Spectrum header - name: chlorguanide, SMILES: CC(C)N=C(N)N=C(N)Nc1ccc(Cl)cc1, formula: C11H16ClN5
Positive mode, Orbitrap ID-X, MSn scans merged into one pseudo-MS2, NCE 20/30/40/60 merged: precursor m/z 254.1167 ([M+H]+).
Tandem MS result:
strong (>30%): 170.048 153.021 254.117 102.103
medium (5-30%): 43.029 128.026 60.055 126.010 93.057 75.023 139.006 129.010
weak (<5%): 195.043 118.052 178.017
